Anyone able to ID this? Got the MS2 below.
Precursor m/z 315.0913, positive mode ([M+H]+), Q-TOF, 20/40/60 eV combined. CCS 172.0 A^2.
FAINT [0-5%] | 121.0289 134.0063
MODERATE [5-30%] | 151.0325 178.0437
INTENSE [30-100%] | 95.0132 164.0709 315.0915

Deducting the [M+H]+ adduct from the precursor gives 315.0913 - 1.0073 = 314.0840 Da.
Elemental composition C15H14N4O2S (+0.9 ppm, RDBE 11), picked from 63 formulas within 10 ppm.
Product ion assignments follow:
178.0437 C8H8N3S+, loss of C7H7NO2
164.0709 C9H10NO2+, loss of C6H5N3S
95.0132 C5H3O2+, loss of C10H12N4S
Portions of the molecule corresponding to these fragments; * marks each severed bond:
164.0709 *CCN(CC*)C(=O)c1ccoc1
95.0132 *C(=O)c1ccoc1
Formula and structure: C15H14N4O2S; c1(C(=O)N2CCN(c3ncnc4ccsc34)CC2)ccoc1
